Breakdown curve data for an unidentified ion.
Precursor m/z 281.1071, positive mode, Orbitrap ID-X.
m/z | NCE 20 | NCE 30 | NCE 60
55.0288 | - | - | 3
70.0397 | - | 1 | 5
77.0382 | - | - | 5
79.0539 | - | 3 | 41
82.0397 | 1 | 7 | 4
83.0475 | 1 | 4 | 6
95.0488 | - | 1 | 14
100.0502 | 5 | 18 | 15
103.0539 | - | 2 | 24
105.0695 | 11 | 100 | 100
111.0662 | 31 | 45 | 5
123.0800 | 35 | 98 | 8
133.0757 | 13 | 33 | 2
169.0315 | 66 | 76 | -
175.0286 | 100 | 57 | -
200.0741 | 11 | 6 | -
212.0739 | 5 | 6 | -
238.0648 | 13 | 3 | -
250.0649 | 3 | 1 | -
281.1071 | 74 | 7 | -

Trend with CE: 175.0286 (C4H7N4O2S+) dominant early, 105.0695 (C8H9+) dominant late.
Adduct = [M+H]+
Fragments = 200.0741 C9H14NO2S+, 175.0286 C4H7N4O2S+, 169.0315 C8H9O2S+, 111.0662 C4H7N4+, 105.0695 C8H9+, 103.0539 C8H7+
Formula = C12H16N4O2S
Smiles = Cc1ccc(S(=O)(=O)N(C)Cc2ncn[nH]2)c(C)c1
